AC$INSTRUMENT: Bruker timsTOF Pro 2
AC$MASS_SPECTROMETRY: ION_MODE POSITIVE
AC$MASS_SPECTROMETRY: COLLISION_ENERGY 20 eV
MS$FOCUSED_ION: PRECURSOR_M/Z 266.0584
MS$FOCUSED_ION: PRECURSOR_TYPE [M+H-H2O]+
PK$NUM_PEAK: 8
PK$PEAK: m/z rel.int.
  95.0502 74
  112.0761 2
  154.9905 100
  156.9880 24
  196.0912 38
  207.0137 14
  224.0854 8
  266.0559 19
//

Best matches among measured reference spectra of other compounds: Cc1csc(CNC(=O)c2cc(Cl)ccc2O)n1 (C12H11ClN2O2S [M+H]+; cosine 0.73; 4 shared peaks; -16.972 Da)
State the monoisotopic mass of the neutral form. 283.0611
Which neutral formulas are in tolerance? C13H14ClNO4 (+2.0 ppm), C9H15F2N3OS2 (-2.7 ppm), C16H10FNO3 (-9.8 ppm); 39 CHNOPSFCl formulas within 10 ppm
Top-ranked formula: C13H14ClNO4
Major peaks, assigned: 154.9905 C7H4ClO2+; 95.0502 C6H7O+
SMILES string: O=C(NC1CCCC1C(=O)O)c1ccc(O)c(Cl)c1
